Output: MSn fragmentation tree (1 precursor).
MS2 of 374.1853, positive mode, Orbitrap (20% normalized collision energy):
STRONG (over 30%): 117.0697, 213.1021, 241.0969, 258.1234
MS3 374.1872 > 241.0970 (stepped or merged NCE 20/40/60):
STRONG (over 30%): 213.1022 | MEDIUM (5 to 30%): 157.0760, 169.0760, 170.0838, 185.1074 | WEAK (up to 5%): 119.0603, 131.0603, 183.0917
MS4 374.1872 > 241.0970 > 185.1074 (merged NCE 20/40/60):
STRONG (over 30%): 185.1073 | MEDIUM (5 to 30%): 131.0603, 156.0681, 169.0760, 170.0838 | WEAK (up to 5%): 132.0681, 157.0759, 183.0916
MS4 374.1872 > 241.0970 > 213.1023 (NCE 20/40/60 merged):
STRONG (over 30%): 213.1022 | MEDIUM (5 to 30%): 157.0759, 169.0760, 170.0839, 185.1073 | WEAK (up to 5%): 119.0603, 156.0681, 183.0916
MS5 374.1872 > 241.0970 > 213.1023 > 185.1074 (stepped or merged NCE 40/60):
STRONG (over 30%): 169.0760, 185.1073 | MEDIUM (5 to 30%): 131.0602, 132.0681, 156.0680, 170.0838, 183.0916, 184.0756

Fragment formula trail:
C23H24N3O2+ -(C9H11N)-> C14H13N2O2+ -(C2O2)-> C12H13N2+
C23H24N3O2+ -(C9H11N)-> C14H13N2O2+ -(CO)-> C13H13N2O+ -(CO)-> C12H13N2+
- The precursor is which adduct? [M+H]+
- Elemental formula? C23H23N3O2
- Give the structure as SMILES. C1CCC2=Nc3ccccc3N(CC(=O)NC3CCc4ccccc43)C(=O)C12
